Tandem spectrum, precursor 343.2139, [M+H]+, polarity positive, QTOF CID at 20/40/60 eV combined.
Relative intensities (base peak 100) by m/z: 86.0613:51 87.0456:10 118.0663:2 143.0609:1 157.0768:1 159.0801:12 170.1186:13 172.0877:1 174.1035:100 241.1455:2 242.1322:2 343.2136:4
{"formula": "C19H26N4O2", "smiles": "CN(C(=O)CCCNC(=O)C(C)(C)C)c1cc(-c2ccccc2)[nH]n1", "name": "4-(2,2-dimethylpropanamido)-N-methyl-N-(5-phenyl-1H-pyrazol-3-yl)butanamide"}
